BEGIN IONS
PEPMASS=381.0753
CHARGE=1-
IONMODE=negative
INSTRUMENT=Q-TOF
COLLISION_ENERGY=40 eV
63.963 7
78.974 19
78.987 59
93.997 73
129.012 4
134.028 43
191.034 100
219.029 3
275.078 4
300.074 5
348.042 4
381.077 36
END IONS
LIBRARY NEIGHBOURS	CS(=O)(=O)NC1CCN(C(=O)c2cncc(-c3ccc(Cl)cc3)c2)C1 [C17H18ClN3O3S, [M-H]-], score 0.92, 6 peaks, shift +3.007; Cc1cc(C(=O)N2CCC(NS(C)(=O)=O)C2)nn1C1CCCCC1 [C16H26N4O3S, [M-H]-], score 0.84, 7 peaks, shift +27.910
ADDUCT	[M-H]-
FORMULA	C17H19FN2O3S2
PRECURSOR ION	C17H18FN2O3S2-
FRAGMENTS	191.034 C11H8FS-; 134.028 C4H8NO2S-; 93.997 CH4NO2S-; 78.987 CH3O2S-; 78.974 HNO2S-
RDBE	9
SMILES	Cc1cc(C(=O)N2CCC(NS(C)(=O)=O)C2)sc1-c1ccc(F)cc1
